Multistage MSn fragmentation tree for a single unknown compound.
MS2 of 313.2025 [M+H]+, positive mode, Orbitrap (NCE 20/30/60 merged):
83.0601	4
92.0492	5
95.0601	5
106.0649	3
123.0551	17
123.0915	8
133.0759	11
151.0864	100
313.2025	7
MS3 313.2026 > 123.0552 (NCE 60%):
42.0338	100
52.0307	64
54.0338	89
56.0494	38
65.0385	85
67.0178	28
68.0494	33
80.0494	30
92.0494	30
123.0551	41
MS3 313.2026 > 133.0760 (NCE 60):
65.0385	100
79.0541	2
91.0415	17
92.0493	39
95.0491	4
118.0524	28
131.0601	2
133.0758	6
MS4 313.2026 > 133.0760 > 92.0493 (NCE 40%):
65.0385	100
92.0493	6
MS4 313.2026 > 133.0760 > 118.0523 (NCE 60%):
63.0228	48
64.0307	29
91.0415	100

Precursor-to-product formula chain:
C18H25N4O+ -(C10H16N2O)-> C8H9N2+ -(C2H3N)-> C6H6N+
C18H25N4O+ -(C10H16N2O)-> C8H9N2+ -(CH3)-> C7H6N2+
FORMULA	C18H24N4O
SMILES	CC(C)c1nn(C)cc1C(=O)N1CC(N)C(c2ccccc2)C1
NAME	(3S,4R)-1-[1-methyl-3-(propan-2-yl)-1H-pyrazole-4-carbonyl]-4-phenylpyrrolidin-3-amine
